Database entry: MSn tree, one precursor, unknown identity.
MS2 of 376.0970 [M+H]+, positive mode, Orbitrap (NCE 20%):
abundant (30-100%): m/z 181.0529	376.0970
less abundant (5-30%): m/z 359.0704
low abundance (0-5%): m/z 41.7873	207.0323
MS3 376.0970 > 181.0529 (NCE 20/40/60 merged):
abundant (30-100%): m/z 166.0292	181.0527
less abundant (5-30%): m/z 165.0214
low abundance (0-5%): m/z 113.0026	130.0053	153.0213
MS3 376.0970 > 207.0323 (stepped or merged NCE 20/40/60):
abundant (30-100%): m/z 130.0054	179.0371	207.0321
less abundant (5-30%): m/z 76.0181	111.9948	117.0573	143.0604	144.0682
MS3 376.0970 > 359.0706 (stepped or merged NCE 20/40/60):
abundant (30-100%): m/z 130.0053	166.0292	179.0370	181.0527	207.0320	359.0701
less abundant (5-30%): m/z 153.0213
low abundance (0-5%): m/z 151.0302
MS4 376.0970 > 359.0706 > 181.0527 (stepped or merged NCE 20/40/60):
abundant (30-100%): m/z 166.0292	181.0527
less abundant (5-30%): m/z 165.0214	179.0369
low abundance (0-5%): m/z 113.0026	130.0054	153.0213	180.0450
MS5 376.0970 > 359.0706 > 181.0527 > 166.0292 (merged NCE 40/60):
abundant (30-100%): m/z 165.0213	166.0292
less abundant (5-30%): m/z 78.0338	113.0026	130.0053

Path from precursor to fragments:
C17H16ClFN5O2+ -(C8H6FN3O2)-> C9H10ClN2+
C17H16ClFN5O2+ -(C7H8FN3O)-> C10H8ClN2O+
C17H16ClFN5O2+ -(H3N)-> C17H13ClFN4O2+ -(C8H3FN2O2)-> C9H10ClN2+ -(CH3)-> C8H7ClN2+
{"formula": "C17H15ClFN5O2", "smiles": "n12cc(Cl)ccc1nc(CC)c2C(=O)Nc1ccc(F)c(NC(N)=O)c1"}
